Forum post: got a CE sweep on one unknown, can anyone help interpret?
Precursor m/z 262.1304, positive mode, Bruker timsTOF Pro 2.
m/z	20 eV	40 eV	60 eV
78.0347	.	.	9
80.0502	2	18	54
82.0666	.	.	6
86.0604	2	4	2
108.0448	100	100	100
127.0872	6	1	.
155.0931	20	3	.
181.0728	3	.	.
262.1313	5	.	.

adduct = [M+H]+
formula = C12H15N5O2
smiles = Cc1cc[nH]c1C(=O)NC1COCC1n1ccnn1
